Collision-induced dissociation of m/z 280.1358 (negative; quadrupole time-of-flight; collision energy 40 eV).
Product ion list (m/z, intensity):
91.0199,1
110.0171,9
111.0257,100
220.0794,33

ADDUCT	[M-H]-
CANDIDATE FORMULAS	C15H20FNO3 (+1.3 ppm), C12H21F2NO4 (-2.8 ppm), C11H19N7S (+2.9 ppm), C18H19NO2 (+5.3 ppm), C10H23N3O4S (+7.6 ppm); 17 CHNOPSFCl formulas within 10 ppm
FORMULA	C15H20FNO3
FRAGMENTS	220.0794 C12H11FNO2-; 111.0257 C6H4FO-; 110.0171 C6H3FO-
SMILES	CCCOC1CCCN(C(=O)c2cc(F)ccc2O)C1
